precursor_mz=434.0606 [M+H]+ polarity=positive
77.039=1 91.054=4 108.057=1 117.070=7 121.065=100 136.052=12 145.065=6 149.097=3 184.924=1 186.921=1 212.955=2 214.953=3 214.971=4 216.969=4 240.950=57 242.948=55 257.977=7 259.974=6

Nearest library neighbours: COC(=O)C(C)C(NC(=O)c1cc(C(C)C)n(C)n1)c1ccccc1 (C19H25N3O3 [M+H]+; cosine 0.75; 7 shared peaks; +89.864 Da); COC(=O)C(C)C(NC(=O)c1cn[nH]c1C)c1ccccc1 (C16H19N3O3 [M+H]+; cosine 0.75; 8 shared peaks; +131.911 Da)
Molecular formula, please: C20H20BrNO5
What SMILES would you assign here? C1COc2c(Br)cc(C(=O)NC(c3ccccc3)C(C)C(=O)OC)cc2O1
Chemical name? methyl 3-[(8-bromo-2,3-dihydro-1,4-benzodioxin-6-yl)formamido]-2-methyl-3-phenylpropanoate
Which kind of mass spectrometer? Bruker timsTOF Pro 2
Which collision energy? 40 eV
CCS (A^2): 194.1
